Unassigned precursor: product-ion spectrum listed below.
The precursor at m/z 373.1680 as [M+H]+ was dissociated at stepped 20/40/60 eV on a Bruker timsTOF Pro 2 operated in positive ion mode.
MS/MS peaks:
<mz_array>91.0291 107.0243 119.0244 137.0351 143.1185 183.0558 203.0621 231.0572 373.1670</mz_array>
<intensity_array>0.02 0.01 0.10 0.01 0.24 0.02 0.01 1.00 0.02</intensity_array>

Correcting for [M+H]+, the parent compound comes out at 373.1680 - 1.0073 = 372.1607 Da.
10 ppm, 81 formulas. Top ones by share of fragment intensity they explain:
C21H25ClN2O2 +0.7 ppm, 100%
C20H25N2O3P +1.2 ppm, 100%
C19H21FN4O3 +2.6 ppm, 100%
C16H26Cl2N6 +3.0 ppm, 99%
Product-ion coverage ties C19H21FN4O3 with C21H25ClN2O2; formula assigned as C19H21FN4O3 (+2.6 ppm, RDBE 11).
The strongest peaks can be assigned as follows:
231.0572 C12H8FN2O2+, loss of C7H14N2O
143.1185 C7H15N2O+, loss of C12H7FN2O2
119.0244 C6H3N2O+, loss of C13H19FN2O2
Explained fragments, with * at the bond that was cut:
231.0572 *C(=O)Nc1ccc(Oc2ccc(F)cc2)nc1
143.1185 *N1CCN2CCOCC2C1
119.0244 *C(=O)Nc1ccc(*)nc1
Formula C19H21FN4O3 - structure O=C(Nc1ccc(Oc2ccc(F)cc2)nc1)N1CCN2CCOCC2C1.
